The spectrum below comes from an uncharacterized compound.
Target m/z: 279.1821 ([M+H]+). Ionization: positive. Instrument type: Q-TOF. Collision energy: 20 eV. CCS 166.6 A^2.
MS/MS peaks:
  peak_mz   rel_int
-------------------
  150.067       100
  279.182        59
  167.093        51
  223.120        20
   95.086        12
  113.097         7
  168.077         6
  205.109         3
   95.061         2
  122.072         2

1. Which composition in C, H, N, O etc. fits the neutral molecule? C14H22N4O2
2. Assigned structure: CN(C)c1cnc(C(=O)NC2CCOC(C)(C)C2)cn1
3. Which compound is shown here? 5-(dimethylamino)-N-(2,2-dimethyloxan-4-yl)pyrazine-2-carboxamide
